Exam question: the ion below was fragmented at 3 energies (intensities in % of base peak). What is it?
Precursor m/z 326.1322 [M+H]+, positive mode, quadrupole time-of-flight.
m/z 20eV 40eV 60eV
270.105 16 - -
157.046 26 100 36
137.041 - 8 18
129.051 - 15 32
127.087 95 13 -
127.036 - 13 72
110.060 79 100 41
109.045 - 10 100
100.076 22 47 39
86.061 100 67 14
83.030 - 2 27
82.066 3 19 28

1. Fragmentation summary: 270.105 C12H14F2N3O2+; 157.046 C8H7F2O+; 129.051 C7H7F2+; 127.087 C6H11N2O+; 127.036 C7H5F2+; 110.060 C6H8NO+; 109.045 C7H6F+; 82.066 C5H8N+
2. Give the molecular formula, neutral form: C15H17F2N3O3
3. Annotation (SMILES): CCc1onc(C)c1NC(=O)NCCc1c(F)cc(O)cc1F
